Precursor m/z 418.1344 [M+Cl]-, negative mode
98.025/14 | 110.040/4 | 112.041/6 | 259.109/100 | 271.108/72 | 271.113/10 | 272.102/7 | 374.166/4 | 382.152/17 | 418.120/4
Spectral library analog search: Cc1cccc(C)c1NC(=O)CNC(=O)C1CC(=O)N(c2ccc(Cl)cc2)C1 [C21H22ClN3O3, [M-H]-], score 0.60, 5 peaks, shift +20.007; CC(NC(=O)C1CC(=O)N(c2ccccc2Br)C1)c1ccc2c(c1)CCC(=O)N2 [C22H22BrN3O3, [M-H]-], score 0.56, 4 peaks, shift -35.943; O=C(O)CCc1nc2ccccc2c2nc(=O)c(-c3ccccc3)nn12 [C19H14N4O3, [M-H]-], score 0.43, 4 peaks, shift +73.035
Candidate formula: C21H22FN3O3
SMILES: Cc1cccc(NC(=O)CNC(=O)C2CC(=O)N(c3ccccc3F)C2)c1C
Any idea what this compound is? N-(2,3-dimethylphenyl)-2-{[1-(2-fluorophenyl)-5-oxopyrrolidin-3-yl]formamido}acetamide
MS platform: Bruker timsTOF Pro 2
Collision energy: 20/40/60 eV combined
Collision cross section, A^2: 203.9
